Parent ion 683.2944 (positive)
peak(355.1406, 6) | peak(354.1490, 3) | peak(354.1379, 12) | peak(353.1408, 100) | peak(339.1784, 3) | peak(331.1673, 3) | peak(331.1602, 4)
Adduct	[2M+Na]+
Formula	C17H22N4OS
Fragments	353.1408 C17H22N4NaOS+
Instrument	Bruker timsTOF Pro 2
Collision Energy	20 eV
Ccs	260.9
